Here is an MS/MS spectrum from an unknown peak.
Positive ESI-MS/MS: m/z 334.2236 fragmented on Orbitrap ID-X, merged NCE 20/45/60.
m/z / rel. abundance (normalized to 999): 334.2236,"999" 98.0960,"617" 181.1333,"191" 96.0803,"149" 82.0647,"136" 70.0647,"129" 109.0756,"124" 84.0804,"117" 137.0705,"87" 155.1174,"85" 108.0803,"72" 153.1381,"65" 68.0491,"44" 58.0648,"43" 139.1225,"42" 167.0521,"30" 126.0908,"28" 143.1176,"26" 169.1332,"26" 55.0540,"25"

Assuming [M+H]+, what neutral mass results? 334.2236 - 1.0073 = 333.2163 Da.
Formula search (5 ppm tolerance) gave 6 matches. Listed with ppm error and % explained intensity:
C17H27N5O2 -0.5 ppm, 99%
C17H35NOS2 +1.0 ppm, 63%
C12H28ClN9 +2.1 ppm, 77%
C16H31NO6 +3.6 ppm, 63%
C14H28FN5O3 -3.9 ppm, 94%
Formula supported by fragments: C17H27N5O2, -0.5 ppm, RDBE 7.
Annotated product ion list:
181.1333 C10H17N2O+, loss of C7H11N3O
109.0756 C6H9N2+, loss of C11H19N3O2
98.0960 C6H12N+, loss of C11H16N4O2
96.0803 C6H10N+, loss of C11H18N4O2
84.0804 C5H10N+, loss of C12H18N4O2; tetrahydropyridinium (piperidine type)
82.0647 C5H8N+, loss of C12H20N4O2
70.0647 C4H8N+, loss of C13H20N4O2
The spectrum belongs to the C17H27N5O2 compound Cn1nc(C)cc1CC(=O)NC1CN(C2CCCN(CC)C2=O)C1.
Isomers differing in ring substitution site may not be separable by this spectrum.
